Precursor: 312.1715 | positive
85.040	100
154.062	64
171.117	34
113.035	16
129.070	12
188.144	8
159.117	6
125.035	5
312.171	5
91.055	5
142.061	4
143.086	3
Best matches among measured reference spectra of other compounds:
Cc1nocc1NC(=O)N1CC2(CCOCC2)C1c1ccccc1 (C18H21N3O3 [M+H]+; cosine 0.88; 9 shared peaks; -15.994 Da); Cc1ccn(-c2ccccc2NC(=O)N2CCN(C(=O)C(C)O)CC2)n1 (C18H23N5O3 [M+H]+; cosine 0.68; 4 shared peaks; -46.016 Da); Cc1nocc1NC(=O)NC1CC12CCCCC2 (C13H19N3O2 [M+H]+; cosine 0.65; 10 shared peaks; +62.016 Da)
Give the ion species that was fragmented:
[M+H]+
Candidate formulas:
C18H21N3O2 (+2.7 ppm), C15H25N3O2S (-8.1 ppm), C15H22F5N (-9.7 ppm); 25 CHNOPSFCl formulas within 10 ppm
Give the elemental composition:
C18H21N3O2
Major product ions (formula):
188.144 C13H18N+; 171.117 C13H15+; 159.117 C12H15+; 154.062 C6H8N3O2+; 129.070 C10H9+; 125.035 C5H5N2O2+; 113.035 C4H5N2O2+; 85.040 C3H5N2O+
Substructure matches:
urea; benzene ring
Which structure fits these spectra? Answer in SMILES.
Cc1nocc1NC(=O)N1CC2(CCCC2)C1c1ccccc1
Which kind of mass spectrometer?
Bruker timsTOF Pro 2
Which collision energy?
20 eV
Collision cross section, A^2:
258.3
